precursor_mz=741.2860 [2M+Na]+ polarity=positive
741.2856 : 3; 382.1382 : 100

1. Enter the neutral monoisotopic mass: 359.1481
2. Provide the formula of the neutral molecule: C18H21N3O5
3. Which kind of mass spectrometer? Bruker timsTOF Pro 2
4. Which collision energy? 20 eV
5. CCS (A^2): 285.6
